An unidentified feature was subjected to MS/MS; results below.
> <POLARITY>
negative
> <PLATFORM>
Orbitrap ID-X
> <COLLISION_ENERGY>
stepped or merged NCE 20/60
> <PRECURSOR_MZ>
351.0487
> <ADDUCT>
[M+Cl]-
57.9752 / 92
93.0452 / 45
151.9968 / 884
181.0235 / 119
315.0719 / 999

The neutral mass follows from [M+Cl]- as 351.0487 - 34.9694 = 316.0793 Da.
Of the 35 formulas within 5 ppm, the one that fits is C15H13FN4OS (-0.4 ppm, RDBE 11).
Peak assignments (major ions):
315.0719 C15H12FN4OS-, loss of hydrogen chloride (ClH)
181.0235 C8H6FN2S-, loss of C7H7ClN2O
151.9968 C7H3FNS-, loss of C8H10ClN3O
93.0452 C5H5N2-, loss of C10H8ClFN2OS
Parts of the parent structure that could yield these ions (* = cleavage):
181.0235 *N(C)c1nc2c(F)cccc2s1
151.9968 *c1nc2c(F)cccc2s1
93.0452 *Nc1cccnc1
Output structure CN(CC(=O)Nc1cccnc1)c1nc2c(F)cccc2s1, formula C15H13FN4OS.
